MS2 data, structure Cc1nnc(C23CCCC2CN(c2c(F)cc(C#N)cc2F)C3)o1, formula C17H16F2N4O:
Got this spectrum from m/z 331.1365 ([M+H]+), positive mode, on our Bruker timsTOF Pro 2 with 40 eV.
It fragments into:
S > 30 %: [109.065, 165.103 [C9H13N2O+]]
M 5–30 %: [79.054 [C6H7+], 81.070 [C6H9+], 85.040 [C3H5N2O+], 111.056 [C5H7N2O+], 122.097, 137.072 [C7H9N2O+], 167.042 [C8H5F2N2+], 245.089 [C14H11F2N2+]]
W ≤ 5 %: [77.039 [C6H5+], 94.066, 95.061, 99.056, 123.094, 137.108, 151.088 [C8H11N2O+], 165.026 [C8H3F2N2+], 247.104 [C14H13F2N2+], 331.137 [C17H17F2N4O+]]
CCS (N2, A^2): 174.7
